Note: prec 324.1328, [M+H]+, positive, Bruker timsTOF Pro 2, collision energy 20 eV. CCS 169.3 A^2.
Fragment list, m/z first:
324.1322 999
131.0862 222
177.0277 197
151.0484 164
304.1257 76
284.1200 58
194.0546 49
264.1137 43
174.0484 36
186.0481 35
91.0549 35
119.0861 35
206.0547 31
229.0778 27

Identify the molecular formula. C16H16F3N3O. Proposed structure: Cn1ncc(C(F)(F)F)c1C(=O)NCC1(c2ccccc2)CC1.
